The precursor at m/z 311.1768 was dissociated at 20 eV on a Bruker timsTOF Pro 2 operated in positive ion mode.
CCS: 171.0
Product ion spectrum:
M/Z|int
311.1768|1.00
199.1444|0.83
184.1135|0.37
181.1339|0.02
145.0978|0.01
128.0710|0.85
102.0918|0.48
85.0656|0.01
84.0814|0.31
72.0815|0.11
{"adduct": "[M+H]+", "formula": "C16H23FN2O3", "precursor_ion": "C16H24FN2O3+", "name": "N-[2-(2-fluorophenoxy)butyl]-3-hydroxypiperidine-1-carboxamide", "smiles": "CCC(CNC(=O)N1CCCC(O)C1)Oc1ccccc1F"}
